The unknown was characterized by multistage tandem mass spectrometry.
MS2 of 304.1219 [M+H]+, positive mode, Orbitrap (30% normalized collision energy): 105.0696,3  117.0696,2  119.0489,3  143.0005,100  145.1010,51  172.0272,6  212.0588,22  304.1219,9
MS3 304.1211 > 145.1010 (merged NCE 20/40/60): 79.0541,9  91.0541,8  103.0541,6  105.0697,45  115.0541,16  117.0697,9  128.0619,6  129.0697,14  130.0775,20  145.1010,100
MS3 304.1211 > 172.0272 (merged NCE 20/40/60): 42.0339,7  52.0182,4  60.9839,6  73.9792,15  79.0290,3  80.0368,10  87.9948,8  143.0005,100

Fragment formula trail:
C16H19ClN3O+ -(C5H6ClN3O)-> C11H13+
C16H19ClN3O+ -(C10H12)-> C6H7ClN3O+
1. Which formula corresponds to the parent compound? C16H18ClN3O
2. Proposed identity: 4-CHLORO-1-METHYL-5-[2-(2-METHYLPHENYL)PYRROLIDINE-1-CARBONYL]-1H-PYRAZOLE
3. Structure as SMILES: Cc1ccccc1C1CCCN1C(=O)c1c(Cl)cnn1C
